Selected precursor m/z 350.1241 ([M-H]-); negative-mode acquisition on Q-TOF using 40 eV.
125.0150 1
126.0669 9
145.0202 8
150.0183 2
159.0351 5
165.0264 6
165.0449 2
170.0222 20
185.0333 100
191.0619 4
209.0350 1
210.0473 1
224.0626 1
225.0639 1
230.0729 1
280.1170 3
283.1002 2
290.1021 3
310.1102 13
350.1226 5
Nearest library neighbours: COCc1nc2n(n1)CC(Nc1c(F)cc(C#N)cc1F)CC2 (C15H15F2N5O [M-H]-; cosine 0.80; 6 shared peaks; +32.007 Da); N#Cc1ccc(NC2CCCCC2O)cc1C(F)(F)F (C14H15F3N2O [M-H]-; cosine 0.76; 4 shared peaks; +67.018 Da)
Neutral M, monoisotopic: 351.1307
So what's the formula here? C16H16F3N5O
The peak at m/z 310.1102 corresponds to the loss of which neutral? F2H2
Inferred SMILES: c1c(C#N)ccc(C(F)(F)F)c1NC1CCc2nc(COC)nn2C1
